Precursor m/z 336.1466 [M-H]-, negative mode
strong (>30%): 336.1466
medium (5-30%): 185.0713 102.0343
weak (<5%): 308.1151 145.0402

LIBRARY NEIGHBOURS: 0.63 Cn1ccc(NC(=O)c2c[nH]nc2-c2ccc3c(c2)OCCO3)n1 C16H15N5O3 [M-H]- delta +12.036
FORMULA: C18H19N5O2
FRAGMENTS: 185.0713 C11H9N2O-, 102.0343 C7H4N-
SMILES: CCOc1nccnc1N1CCC(NC(=O)c2ccc(C#N)cc2)C1
NAME: 4-CYANO-N-[1-(3-ETHOXYPYRAZIN-2-YL)PYRROLIDIN-3-YL]BENZAMIDE
INSTRUMENT: Orbitrap ID-X
COLLISION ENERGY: NCE 20%
